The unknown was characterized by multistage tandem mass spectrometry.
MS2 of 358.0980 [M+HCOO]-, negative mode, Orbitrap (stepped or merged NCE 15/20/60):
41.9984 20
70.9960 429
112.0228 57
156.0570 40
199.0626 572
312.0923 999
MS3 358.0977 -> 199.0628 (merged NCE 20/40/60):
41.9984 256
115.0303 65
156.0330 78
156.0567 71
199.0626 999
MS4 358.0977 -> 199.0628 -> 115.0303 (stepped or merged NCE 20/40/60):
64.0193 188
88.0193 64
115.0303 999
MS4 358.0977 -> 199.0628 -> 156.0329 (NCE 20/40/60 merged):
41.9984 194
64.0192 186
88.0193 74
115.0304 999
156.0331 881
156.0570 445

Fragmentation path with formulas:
C16H16N5O3S- -(C6H9NO2S)-> C10H7N4O- -(CH3N2)-> C9H4N2O-
1. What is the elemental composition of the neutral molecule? C15H15N5OS
2. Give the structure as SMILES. c1(C)nc(C)c(C(=O)Nc2cccc(-c3n[nH]c(C)n3)c2)s1
